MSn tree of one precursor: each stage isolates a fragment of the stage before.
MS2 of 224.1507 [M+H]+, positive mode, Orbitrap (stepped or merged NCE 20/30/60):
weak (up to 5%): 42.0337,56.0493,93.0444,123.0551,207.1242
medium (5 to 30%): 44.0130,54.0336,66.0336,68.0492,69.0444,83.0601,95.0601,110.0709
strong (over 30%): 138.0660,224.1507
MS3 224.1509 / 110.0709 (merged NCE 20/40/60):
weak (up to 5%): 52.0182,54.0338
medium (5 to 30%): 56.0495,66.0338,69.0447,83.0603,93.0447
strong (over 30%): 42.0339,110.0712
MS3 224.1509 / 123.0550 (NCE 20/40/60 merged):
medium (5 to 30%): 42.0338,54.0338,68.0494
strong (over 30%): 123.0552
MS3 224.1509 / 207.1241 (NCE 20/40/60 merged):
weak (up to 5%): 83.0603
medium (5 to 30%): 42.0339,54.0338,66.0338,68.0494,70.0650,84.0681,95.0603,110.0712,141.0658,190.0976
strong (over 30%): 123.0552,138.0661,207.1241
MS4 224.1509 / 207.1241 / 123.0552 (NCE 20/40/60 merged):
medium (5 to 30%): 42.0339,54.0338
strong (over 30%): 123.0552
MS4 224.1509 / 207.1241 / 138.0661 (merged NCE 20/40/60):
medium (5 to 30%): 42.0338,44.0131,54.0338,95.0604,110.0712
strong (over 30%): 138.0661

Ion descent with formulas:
C10H18N5O+, minus C5H10N2O gives C5H8N3+
C10H18N5O+, minus C4H11N3 gives C6H7N2O+
C10H18N5O+, minus H3N gives C10H15N4O+, minus C4H8N2 gives C6H7N2O+
C10H18N5O+, minus H3N gives C10H15N4O+, minus C4H7N gives C6H8N3O+
Q: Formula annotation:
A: C10H17N5O
Q: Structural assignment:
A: O=C(N)c1nn(C)cc1CN1CCC(N)C1
